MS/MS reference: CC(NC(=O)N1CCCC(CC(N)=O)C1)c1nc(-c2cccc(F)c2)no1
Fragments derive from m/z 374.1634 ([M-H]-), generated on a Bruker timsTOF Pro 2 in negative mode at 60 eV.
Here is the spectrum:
Dominant (above 30% of base peak): 141.1029 [C7H13N2O-]
Intermediate (5-30%): 111.0202 111.0252 111.0284
Minor (below 5%): 189.0452 218.0976 139.0863 [C7H11N2O-]
Collision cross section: 193.2
